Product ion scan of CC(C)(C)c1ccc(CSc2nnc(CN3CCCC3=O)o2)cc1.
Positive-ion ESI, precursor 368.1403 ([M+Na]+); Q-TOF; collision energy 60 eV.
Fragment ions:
above 30% of base peak: 147.117 [C11H15+], 132.094 [C10H12+], 119.084 [C9H11+], 117.071 [C9H9+], 105.070 | 5-30%: 131.085 [C10H11+], 107.085, 103.055, 91.056 [C7H7+] | below 5%: 92.060, 78.045 [C6H6+], 77.040 [C6H5+]
